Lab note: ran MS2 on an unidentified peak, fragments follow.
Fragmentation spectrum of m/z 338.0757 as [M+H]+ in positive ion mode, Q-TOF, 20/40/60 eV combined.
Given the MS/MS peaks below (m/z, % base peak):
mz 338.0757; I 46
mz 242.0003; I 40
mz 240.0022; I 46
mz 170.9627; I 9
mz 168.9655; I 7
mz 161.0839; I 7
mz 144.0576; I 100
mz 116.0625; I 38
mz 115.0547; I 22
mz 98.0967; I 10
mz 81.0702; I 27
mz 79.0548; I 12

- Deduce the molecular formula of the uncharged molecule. C16H20BrNO2
- Can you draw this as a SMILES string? O=C(NC1CCC(O)CC1)C1CC1c1cccc(Br)c1
